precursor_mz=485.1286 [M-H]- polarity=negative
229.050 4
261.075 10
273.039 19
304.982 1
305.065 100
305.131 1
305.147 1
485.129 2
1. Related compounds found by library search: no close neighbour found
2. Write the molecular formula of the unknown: C21H26O13
3. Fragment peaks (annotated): 305.065 C15H13O7-, 273.039 C14H9O6-, 261.075 C14H13O5-, 229.050 C13H9O4-
4. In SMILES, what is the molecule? COC1CC(OC(O)C(O)C(O)C(O)C(O)CO)c2c(cc3cc(C)oc(=O)c3c2O)OC1=O
5. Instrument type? Orbitrap ID-X
6. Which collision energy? NCE 15%
